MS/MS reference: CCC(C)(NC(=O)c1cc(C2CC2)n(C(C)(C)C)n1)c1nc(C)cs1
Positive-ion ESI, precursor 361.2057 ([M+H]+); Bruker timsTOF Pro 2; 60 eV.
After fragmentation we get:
Product m/z: 100.0224, 112.0224, 113.0297, 126.0378, 135.0558, 138.0380, 139.0456, 154.0691
Intensity: 5, 39, 24, 10, 39, 12, 59, 100
